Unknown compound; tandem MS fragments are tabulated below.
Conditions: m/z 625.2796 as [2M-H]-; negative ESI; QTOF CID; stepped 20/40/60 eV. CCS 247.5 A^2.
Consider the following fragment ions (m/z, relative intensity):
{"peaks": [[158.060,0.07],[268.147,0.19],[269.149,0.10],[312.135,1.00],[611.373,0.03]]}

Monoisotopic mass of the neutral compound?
313.1426
PRECURSOR_FORMULA:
C34H37N6O6-
What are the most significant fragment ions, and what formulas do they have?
312.135 C17H18N3O3-; 268.147 C16H18N3O-; 158.060 C10H8NO-
Fragment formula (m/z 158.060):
C10H8NO-
Formula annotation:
C17H19N3O3
rdbe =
10
Functional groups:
carboxylic acid; amide; benzene ring; pyrazole
Report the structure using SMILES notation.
CCc1cc(C(=O)N2CC(CC(=O)O)c3ccccc32)n(C)n1
